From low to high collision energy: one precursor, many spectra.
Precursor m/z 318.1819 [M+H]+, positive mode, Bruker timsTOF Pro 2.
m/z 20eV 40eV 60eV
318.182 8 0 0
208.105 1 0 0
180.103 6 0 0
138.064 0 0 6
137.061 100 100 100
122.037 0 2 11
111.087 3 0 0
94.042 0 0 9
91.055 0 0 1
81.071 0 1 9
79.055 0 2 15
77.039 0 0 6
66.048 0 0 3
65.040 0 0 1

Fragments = 137.061 C8H9O2+, 122.037 C5H4N3O+, 79.055 C6H7+
Formula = C17H23N3O3
Smiles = CCc1cc(C)c(C(=O)NC(C)c2nc(C3CCCC3)no2)o1
